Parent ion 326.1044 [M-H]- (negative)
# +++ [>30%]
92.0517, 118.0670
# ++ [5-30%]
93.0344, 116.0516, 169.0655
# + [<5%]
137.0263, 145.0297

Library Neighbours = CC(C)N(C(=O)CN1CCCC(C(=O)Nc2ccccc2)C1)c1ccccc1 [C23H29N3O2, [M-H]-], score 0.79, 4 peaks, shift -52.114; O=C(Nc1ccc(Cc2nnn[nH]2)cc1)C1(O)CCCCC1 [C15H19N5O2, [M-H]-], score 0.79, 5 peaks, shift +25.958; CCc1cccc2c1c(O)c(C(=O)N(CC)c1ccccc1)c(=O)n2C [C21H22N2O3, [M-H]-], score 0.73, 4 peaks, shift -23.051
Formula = C18H17NO5
Precursor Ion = C18H16NO5-
Groups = carboxylic acid, amide, benzene ring, morpholine
Smiles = O=C(O)C1CN(C(=O)c2ccccc2Oc2ccccc2)CCO1
Name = 4-(2-phenoxybenzoyl)morpholine-2-carboxylic acid
Instrument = Bruker timsTOF Pro 2
Collision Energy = 40 eV
Ccs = 178.6
